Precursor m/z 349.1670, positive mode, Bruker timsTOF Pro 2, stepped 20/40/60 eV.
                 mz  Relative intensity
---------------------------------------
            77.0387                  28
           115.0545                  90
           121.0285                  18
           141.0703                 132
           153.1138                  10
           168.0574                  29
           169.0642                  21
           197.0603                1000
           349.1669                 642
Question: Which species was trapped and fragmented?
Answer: [M+H]+
Question: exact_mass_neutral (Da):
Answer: 348.1586
Question: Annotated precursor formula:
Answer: C20H21N4O2+
Question: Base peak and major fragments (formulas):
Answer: 197.0603 C13H9O2+; 141.0703 C11H9+
Question: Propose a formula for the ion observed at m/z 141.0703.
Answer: C11H9+
Question: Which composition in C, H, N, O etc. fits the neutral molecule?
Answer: C20H20N4O2
Question: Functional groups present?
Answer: amide, benzene ring
Question: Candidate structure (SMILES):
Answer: CCc1nnc2n1CCN(C(=O)c1ccccc1Oc1ccccc1)C2
